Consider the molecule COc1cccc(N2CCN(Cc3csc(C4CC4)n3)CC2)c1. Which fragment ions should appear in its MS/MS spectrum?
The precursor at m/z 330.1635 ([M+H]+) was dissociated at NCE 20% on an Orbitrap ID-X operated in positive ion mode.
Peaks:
138.037 9
188.016 10
191.118 5
192.126 6
330.163 100
